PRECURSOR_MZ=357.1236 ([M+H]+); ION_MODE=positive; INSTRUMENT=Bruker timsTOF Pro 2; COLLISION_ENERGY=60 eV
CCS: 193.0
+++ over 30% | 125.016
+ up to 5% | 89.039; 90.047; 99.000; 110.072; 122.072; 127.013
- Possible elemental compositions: C11H22Cl2F4N4 (+1.6 ppm), C15H22ClN4O2P (-1.6 ppm), C17H17ClN6O (+3.1 ppm), C15H13FN8O2 (+5.0 ppm), C12H17ClF4N6 (+6.7 ppm); 99 CHNOPSFCl formulas within 10 ppm
- What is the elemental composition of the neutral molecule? C17H17ClN6O
- Exercise: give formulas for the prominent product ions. 125.016 C7H6Cl+; 89.039 C7H5+
- Class-specific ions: 125.016 = chlorobenzyl
- Candidate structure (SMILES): c1(CNC(=O)c2cnn(Cc3ccccc3Cl)c2)nnc2n1CCC2
